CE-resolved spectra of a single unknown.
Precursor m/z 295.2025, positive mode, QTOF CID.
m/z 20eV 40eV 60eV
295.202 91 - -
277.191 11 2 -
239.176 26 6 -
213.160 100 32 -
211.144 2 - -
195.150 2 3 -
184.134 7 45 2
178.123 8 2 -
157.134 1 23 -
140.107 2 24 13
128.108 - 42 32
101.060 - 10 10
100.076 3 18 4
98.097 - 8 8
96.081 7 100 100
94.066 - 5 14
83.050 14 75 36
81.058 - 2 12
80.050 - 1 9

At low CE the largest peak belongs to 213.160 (C11H21N2O2+); by high CE, 96.081 (C6H10N+) is largest.
What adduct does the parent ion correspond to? [M+H]+. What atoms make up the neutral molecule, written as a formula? C16H26N2O3. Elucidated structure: C1CC2(CCN1C(=O)C1CC1C)CN(C(=O)CC)CCO2.
